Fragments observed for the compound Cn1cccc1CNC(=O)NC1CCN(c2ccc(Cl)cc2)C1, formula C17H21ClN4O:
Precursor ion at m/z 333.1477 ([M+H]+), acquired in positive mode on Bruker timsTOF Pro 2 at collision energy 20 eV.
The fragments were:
n;mass;relative abundance;assignment
1;94.0660;1.00;C6H8N+
2;180.0587;0.04;C10H11ClN+
3;197.0853;0.20;C10H14ClN2+
4;223.0644;0.25;C11H12ClN2O+
5;252.0905;0.21;C12H15ClN3O+
6;333.1486;0.09;C17H22ClN4O+
Collision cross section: 180.3
